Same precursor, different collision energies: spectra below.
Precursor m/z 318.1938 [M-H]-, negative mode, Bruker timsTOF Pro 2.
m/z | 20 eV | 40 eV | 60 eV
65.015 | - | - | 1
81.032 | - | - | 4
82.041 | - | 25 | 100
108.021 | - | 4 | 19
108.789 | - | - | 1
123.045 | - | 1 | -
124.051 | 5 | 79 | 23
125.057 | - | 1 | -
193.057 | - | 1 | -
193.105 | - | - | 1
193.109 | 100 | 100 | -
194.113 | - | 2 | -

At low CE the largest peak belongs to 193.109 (C9H13N4O-); by high CE, 82.041 (C3H4N3-) is largest.
Formula	C16H25N5O2
Smiles	C(C)(=O)Nc1ccn(C2CCN(C(=O)NC3CCCC3C)C2)n1
Name	3-(3-acetamido-1H-pyrazol-1-yl)-N-(2-methylcyclopentyl)pyrrolidine-1-carboxamide
